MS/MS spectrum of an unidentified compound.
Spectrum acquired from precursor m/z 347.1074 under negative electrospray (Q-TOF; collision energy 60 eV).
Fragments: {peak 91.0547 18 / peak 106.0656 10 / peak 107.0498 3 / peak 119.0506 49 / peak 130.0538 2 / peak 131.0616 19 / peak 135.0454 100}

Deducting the [M-H]- adduct from the precursor gives 347.1074 + 1.0073 = 348.1147 Da.
Of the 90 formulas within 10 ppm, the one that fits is C17H20N2O4S (+0.9 ppm, RDBE 9).
Interpretation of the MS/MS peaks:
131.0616 C8H7N2-, loss of C9H12O4S
119.0506 C8H7O-, loss of C9H12N2O3S
106.0656 C7H8N-, loss of C10H11NO4S
91.0547 C7H7-, loss of C10H12N2O4S
Fragments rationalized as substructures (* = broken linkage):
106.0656 *Nc1cccc(C)c1*
91.0547 *c1cccc(C)c1*
The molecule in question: 2-(2-methoxy-3,5-dimethylbenzenesulfonamido)-6-methylbenzamide (C17H20N2O4S), SMILES O=C(N)c1c(C)cccc1NS(=O)(=O)c1cc(C)cc(C)c1OC.
